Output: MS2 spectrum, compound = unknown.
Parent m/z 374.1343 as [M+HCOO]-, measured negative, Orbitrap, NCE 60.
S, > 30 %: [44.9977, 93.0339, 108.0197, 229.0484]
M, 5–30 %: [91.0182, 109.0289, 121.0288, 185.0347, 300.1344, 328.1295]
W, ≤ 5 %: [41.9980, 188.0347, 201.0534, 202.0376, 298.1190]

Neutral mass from [M+HCOO]-: 374.1343 - 44.9982 = 329.1361 Da.
We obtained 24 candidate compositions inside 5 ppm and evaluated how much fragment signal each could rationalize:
C18H20FN3S -0.3 ppm, 98%
C11H20N7O3P -1.3 ppm, 98%
C12H20ClN7O2 -1.8 ppm, 97%
C13H15N9O2 +3.7 ppm, 91%
C17H19N3O4 -4.4 ppm, 100%
Result: C17H19N3O4 (-4.4 ppm, RDBE 10). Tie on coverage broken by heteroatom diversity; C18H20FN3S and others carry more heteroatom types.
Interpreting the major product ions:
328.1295 C17H18N3O4-, loss of formic acid from the adduct (CH2O2)
121.0288 C7H5O2-, loss of C11H15N3O4
109.0289 C6H5O2-, loss of C12H15N3O4
108.0197 C4H2N3O-, loss of C14H18O5
93.0339 C6H5O-, loss of C12H15N3O5
91.0182 C6H3O-, loss of C12H17N3O5
44.9977 CHO2-, loss of C17H19N3O4
Which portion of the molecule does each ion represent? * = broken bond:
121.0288 *c1ccc2c(c1)OCO2
108.0197 *C(=O)Nc1cnn(*)c1
The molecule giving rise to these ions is c1c(NC(=O)c2ccc3c(c2)OCO3)cnn1CC1CCOCC1 (C17H19N3O4).
